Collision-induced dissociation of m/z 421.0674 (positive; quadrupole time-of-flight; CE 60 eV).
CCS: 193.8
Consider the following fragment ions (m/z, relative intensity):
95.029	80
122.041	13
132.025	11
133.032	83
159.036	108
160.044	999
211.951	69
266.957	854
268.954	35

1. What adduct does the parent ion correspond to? [M+H]+
2. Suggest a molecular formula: C18H18BrFN4O2
3. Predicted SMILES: O=C1CC2(CCN(C(=O)c3nn(-c4ccc(F)cc4)cc3Br)CC2)CN1
